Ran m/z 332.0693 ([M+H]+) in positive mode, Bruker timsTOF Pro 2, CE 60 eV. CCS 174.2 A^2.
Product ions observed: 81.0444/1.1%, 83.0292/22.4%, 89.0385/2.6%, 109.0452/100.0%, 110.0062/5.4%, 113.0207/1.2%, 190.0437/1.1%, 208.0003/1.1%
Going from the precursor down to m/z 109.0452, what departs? C9H9N3S2
Assigned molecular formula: C16H14FN3S2
What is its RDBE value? 11
Proposed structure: Fc1ccc(CSc2nnc(-c3cccs3)n2C2CC2)cc1
Identify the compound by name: 4-cyclopropyl-3-{[(4-fluorophenyl)methyl]sulfanyl}-5-(thiophen-2-yl)-4H-1,2,4-triazole
